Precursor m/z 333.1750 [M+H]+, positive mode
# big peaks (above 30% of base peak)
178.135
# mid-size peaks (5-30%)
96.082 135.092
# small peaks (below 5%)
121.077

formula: C17H24N4OS
fragments: 178.135 C10H16N3+; 135.092 C8H11N2+; 121.077 C7H9N2+; 96.082 C6H10N+
smiles: c1cn[nH]c1C1CCCN(C(C)C(=O)NCCc2cccs2)C1
instrument: Bruker timsTOF Pro 2
collision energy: 40 eV
ccs: 180.9
